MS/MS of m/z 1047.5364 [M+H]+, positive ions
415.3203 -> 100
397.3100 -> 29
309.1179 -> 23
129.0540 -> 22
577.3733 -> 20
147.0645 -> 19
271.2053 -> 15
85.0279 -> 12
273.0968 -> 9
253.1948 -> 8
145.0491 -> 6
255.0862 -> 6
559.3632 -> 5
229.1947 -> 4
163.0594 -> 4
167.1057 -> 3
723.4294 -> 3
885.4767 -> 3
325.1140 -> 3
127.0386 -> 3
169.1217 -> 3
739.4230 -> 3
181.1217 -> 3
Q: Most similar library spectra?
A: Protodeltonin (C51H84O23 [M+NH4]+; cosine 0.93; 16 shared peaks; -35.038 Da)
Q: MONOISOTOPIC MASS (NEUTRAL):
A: 1046.5298
Q: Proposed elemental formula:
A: C51H82O22
Q: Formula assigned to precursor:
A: C51H83O22+
Q: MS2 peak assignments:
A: 577.3733 C33H53O8+, 559.3632 C33H51O7+, 163.0594 C6H11O5+, 147.0645 C6H11O4+, 145.0491 C6H9O4+, 129.0540 C6H9O3+, 85.0279 C4H5O2+
Q: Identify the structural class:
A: Lipids and lipid-like molecules > Steroids and steroid derivatives
Q: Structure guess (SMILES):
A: C(O)C1OC(OC2CCC3(C)C(=CCC4C3CCC3(C)C4CC4OC(CCC(C)COC5OC(CO)C(O)C(O)C5O)=C(C)C43)C2)C(OC2OC(C)C(O)C(O)C2O)C(OC2OC(CO)C(O)C(O)C2O)C1O
Q: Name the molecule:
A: Pseudoprotogracillin
Q: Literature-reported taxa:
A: Dioscorea futschauensis
Q: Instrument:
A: Orbitrap ID-X
Q: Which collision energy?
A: NCE 15%
